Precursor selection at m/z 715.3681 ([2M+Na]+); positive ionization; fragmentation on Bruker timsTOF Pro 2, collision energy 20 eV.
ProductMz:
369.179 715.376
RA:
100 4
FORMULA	C19H26N2O4
